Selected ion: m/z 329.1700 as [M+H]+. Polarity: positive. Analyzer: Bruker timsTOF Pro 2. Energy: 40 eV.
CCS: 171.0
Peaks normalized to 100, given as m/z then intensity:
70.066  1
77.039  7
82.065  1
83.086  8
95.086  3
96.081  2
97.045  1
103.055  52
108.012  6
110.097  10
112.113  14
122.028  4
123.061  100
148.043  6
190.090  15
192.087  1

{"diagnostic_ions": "77.039 = phenyl", "formula": "C16H25FN2O2S", "rdbe": "5", "groups": "secondary amine; sulfonamide; benzene ring; piperidine; aryl fluoride", "smiles": "CCC1CN(S(C)(=O)=O)CCC1NC(C)c1cccc(F)c1"}
